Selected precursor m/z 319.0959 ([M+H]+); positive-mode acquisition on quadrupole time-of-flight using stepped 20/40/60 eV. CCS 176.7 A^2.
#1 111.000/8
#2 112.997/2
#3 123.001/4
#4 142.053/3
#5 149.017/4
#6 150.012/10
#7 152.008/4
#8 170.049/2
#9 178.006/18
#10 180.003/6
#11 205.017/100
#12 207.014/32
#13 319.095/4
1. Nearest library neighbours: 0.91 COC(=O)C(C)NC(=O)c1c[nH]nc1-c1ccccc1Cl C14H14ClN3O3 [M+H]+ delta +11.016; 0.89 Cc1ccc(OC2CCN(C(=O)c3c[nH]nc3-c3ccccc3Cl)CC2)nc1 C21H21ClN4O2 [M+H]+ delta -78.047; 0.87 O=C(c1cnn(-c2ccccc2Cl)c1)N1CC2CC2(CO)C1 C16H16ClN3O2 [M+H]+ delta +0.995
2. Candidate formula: C15H15ClN4O2
3. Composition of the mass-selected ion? C15H16ClN4O2+
4. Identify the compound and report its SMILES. O=C1CCC(CNC(=O)c2c[nH]nc2-c2cccc(Cl)c2)N1
